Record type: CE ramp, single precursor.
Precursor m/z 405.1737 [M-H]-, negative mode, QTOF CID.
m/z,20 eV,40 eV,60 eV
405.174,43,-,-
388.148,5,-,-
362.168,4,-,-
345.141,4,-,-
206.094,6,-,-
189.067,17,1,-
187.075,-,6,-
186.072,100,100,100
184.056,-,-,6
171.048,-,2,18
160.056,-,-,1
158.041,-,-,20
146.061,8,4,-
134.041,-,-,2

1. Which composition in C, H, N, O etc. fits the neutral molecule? C23H23FN4O2
2. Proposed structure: NC(=O)NC(CC(=O)N1CC=C(c2c[nH]c3cc(F)ccc23)CC1)c1ccccc1
3. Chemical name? {3-[4-(6-fluoro-1H-indol-3-yl)-1,2,3,6-tetrahydropyridin-1-yl]-3-oxo-1-phenylpropyl}urea
